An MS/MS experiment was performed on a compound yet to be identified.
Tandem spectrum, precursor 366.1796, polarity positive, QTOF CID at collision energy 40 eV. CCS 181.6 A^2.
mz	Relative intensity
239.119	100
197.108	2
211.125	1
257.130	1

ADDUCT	[M+H]+
NEUTRAL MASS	365.1715
FORMULA	C19H22F3N3O
SMILES	C1CCc2c(C(=O)N(CC)CC(F)(F)F)nc(-c3ccccc3)n2CC1
